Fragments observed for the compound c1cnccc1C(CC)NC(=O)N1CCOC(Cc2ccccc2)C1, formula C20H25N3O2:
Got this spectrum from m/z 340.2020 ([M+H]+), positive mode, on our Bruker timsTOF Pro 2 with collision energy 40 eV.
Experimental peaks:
above 30% of base peak: 163.087 | 5-30%: 106.053 / 134.048 / 178.124 | below 5%: 79.043 / 91.055 / 107.061 / 117.071
